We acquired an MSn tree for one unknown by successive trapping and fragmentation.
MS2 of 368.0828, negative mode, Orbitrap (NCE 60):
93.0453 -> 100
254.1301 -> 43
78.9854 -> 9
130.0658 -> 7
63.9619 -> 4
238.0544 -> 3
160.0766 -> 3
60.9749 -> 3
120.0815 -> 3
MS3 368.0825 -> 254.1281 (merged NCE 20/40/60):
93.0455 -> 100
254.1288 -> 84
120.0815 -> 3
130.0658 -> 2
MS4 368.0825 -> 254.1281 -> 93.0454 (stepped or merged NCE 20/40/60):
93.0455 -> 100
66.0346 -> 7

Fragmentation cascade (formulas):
C16H19ClN3O3S- -(CH3ClO2S)-> C15H16N3O- -(C10H11NO)-> C5H5N2-
{"adduct": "[M+Cl]-", "formula": "C16H19N3O3S", "name": "2-[2,5-dimethyl(methylsulfonyl)anilino]-N-(3-pyridinyl)acetamide", "smiles": "Cc1ccc(C)c(N(CC(=O)Nc2cccnc2)S(C)(=O)=O)c1"}
